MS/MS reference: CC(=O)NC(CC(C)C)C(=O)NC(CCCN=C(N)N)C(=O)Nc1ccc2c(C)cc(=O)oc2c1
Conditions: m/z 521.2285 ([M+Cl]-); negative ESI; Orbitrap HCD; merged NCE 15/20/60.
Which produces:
+++, above 30% of base peak: 485.250 [C24H33N6O5-]; 174.056 [C10H8NO2-] | ++, 5-30%: 521.227; 288.135 [C15H18N3O3-]; 226.156 [C11H20N3O2-] | +, below 5%: 112.040 [C5H6NO2-]; 268.166 [C13H22N3O3-]
